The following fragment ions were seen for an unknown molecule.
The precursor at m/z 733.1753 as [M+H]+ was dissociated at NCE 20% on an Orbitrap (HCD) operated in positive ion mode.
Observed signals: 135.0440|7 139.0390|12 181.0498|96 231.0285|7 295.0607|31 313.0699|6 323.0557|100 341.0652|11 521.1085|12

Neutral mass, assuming [M+H]+: 733.1753 - 1.0073 = 732.1680 Da.
Tolerance 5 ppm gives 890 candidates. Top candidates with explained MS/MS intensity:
C31H33N4O15P 0.0 ppm, 100%
C36H27F3N4O10 +0.1 ppm, 100%
C40H22F2N8O5 -0.1 ppm, 100%
C37H32O16 -1.4 ppm, 100%
Equal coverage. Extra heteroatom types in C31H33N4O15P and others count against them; C37H32O16 stands (-1.4 ppm, RDBE 22).
Reading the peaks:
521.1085 C27H21O11+, loss of C10H12O5
323.0557 C18H11O6+, loss of C19H22O10
295.0607 C17H11O5+, loss of C20H22O11
181.0498 C9H9O4+, loss of C28H24O12
139.0390 C7H7O3+, loss of C30H26O13
Putative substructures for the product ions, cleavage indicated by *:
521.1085 *C(=O)C1c2c(C=CC(=O)OC(Cc3ccc(O)c(O)c3)C(=O)O)ccc(O)c2OC1c1ccc(O)c(O)c1
323.0557 *C(=O)C=Cc1ccc(O)c2c1C(C(*)=O)C(c1ccc(O)c(O)c1)O2
181.0498 *C(Cc1ccc(O)c(O)c1)C(=O)O
139.0390 *OC(*)c1ccc(O)c(O)c1
What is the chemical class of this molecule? 2-arylbenzofuran flavonoids
Spectrum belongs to 9''-Methyl salvianolate B (C37H32O16); structure given as COC(=O)C(Cc1ccc(O)c(O)c1)OC(=O)C1c2c(C=CC(=O)OC(Cc3ccc(O)c(O)c3)C(=O)O)ccc(O)c2OC1c1ccc(O)c(O)c1.
